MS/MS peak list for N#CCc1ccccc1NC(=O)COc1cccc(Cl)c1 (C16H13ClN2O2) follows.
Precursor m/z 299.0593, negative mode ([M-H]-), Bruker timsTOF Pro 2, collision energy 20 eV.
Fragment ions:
intense (30-100%): 126.9953 [C6H4ClO-] 241.0541 299.0606 [C16H12ClN2O2-]
moderate (5-30%): 131.0609 [C8H7N2-] 144.0454 [C9H6NO-] 171.0562 [C10H7N2O-]
faint (0-5%): 172.0403 [C10H6NO2-] 281.0491 [C16H10ClN2O-]
